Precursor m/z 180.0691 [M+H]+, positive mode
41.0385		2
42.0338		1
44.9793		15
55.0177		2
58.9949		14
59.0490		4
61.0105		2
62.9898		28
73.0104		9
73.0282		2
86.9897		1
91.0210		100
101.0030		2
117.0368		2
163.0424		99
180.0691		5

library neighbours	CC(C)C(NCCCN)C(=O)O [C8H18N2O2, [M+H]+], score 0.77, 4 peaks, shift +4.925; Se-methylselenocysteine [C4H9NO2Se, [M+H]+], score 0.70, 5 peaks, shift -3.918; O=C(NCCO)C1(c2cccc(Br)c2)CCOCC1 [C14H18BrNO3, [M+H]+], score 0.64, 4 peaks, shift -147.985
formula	C6H13NO3S
smiles	NC(CSCCCO)C(=O)O
name	Fudosteine
instrument	Orbitrap ID-X
collision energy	stepped or merged NCE 15/20/60
